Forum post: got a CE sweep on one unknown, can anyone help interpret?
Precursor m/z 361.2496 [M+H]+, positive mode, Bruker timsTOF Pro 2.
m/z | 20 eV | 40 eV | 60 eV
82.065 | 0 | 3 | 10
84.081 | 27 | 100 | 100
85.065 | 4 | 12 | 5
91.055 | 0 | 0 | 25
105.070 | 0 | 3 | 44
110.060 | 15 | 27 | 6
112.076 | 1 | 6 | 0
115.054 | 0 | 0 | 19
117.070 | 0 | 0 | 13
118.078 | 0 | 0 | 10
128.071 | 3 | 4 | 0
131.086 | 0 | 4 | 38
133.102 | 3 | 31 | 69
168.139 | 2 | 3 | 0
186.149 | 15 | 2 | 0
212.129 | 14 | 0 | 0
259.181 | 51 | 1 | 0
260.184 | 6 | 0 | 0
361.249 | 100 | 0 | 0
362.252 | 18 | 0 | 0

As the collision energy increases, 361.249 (C21H33N2O3+) gives way to 84.081 (C5H10N+) as the dominant ion.
Question: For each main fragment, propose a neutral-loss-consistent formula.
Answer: 259.181 C16H23N2O+; 212.129 C11H18NO3+; 186.149 C10H20NO2+; 133.102 C10H13+; 131.086 C10H11+; 118.078 C9H10+; 117.070 C9H9+; 115.054 C9H7+
Question: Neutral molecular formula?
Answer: C21H32N2O3
Question: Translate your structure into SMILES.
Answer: Cc1cccc(C)c1CCNC(=O)N1CCC(OCC2CCCO2)CC1
